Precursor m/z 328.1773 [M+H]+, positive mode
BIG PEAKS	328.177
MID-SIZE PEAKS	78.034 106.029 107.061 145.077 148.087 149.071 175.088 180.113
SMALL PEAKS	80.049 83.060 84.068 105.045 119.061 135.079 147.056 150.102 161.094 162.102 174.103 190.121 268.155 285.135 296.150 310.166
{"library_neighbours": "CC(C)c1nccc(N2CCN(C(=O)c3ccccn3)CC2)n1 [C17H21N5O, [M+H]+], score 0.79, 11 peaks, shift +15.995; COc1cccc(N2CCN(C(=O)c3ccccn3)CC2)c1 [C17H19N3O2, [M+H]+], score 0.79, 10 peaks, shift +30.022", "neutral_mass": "327.1695", "formula": "C17H21N5O2", "rdbe": "10", "smiles": "COCc1nc(C)cc(N2CCN(C(=O)c3ccccn3)CC2)n1", "instrument": "Bruker timsTOF Pro 2", "collision_energy": "20/40/60 eV combined", "ccs": "183.5"}
